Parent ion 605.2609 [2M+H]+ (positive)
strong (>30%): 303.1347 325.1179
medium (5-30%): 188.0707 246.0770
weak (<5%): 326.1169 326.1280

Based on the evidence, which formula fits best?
C16H18N2O4
Fragment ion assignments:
303.1347 C16H19N2O4+; 246.0770 C13H12NO4+; 188.0707 C11H10NO2+
Annotation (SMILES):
N1(c2cccc(C(=O)OCC(=O)NC3CC3)c2)CCCC1=O
Instrument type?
Bruker timsTOF Pro 2
Energy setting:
20 eV
CCS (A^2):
234.8
